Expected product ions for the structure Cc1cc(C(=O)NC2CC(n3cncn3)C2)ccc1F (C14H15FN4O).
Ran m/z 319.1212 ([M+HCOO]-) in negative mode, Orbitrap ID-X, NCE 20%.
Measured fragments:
273.1159  100% C14H14FN4O- | 68.0249  71% C2H2N3- | 44.9977  47% | 204.0829  2% C12H11FNO-
